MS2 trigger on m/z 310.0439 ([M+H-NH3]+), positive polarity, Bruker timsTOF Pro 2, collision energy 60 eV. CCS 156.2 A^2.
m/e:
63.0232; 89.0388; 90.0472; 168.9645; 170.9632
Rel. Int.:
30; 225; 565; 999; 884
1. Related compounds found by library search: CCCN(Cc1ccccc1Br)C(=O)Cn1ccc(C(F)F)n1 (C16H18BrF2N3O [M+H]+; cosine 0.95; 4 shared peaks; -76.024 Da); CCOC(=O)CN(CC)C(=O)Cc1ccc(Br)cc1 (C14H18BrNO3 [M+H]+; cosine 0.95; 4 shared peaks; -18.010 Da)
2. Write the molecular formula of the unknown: C14H19BrN2O2
3. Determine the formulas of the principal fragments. 168.9645 C7H6Br+, 90.0472 C7H6+, 89.0388 C7H5+
4. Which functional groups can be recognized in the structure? amide, benzene ring, aryl bromide
5. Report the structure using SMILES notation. CCC(Cc1ccccc1Br)C(=O)NCCC(N)=O
6. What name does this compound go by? 2-[(2-bromophenyl)methyl]-N-(2-carbamoylethyl)butanamide
